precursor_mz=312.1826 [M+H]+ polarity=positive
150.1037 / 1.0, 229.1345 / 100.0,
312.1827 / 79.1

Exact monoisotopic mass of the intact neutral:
311.1746
MolecularFormula:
C17H21N5O
Assigned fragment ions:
229.1345 C14H17N2O+
Which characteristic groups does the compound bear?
tertiary amine, nitrile, benzene ring, piperidine
What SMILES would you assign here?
Cc1nc(C2CCCCN2CCOc2ccccc2C#N)n[nH]1
Instrument:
Bruker timsTOF Pro 2
Which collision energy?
20 eV
CCS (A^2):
171.3
